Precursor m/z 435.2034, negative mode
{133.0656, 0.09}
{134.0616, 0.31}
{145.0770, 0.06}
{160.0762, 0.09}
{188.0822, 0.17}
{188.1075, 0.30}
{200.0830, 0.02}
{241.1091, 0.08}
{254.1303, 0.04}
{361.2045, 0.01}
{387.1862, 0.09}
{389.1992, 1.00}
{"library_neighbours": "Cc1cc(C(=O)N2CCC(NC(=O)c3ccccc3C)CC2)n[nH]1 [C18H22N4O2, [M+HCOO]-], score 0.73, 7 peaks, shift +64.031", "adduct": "[M+HCOO]-", "formula": "C23H26N4O2", "name": "N-{1-[3-cyano-5-(dimethylamino)benzoyl]piperidin-4-yl}-3-methylbenzamide", "smiles": "Cc1cccc(C(=O)NC2CCN(C(=O)c3cc(C#N)cc(N(C)C)c3)CC2)c1", "instrument": "Bruker timsTOF Pro 2", "collision_energy": "40 eV", "ccs": "214.2"}
